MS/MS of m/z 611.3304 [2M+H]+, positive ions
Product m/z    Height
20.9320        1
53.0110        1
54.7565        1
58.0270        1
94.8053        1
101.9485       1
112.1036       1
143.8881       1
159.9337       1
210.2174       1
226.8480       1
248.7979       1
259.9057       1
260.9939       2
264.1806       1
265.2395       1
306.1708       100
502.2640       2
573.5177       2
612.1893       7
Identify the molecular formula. C17H23NO4
MS2 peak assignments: 306.1708 C17H24NO4+
Proposed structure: C(=O)(O)CCc1cccc(NC(=O)C2CCOC2C(C)C)c1
MS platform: Bruker timsTOF Pro 2
Collision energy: stepped 20/40/60 eV
CCS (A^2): 234.3
